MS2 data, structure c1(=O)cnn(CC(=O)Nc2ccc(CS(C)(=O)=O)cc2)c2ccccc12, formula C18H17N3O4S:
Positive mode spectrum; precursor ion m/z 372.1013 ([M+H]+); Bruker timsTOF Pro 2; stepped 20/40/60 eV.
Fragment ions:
**LARGE [>30%]** 118.0657 [C8H8N+] 119.0729 [C8H9N+] 132.0449 [C8H6NO+] 147.0614 159.0559 [C9H7N2O+] 292.1085 [C17H14N3O2+] 372.1023 [C18H18N3O4S+]
**MEDIUM [5-30%]** 106.0655 [C7H8N+] 146.0603 [C9H8NO+]
**SMALL [<5%]** 91.0544 [C7H7+] 92.0498 [C6H6N+] 92.0611 [C7H8+] 104.0496 [C7H6N+] 105.0570 [C7H7N+] 148.0587 148.0720
